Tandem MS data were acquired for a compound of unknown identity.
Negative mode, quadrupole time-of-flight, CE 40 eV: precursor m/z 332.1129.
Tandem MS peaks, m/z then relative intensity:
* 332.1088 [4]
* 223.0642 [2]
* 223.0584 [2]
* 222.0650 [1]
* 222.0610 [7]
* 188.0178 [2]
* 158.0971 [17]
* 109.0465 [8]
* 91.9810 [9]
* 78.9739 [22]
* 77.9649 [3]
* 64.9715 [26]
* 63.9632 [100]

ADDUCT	[M-H]-
PRECURSOR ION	C18H19FNO2S-
FORMULA	C18H20FNO2S
GROUPS	sulfonamide; benzene ring; aryl fluoride
SMILES	O=S(=O)(Cc1cccc(F)c1)NCC1(Cc2ccccc2)CC1
NAME	N-[(1-benzylcyclopropyl)methyl]-1-(3-fluorophenyl)methanesulfonamide
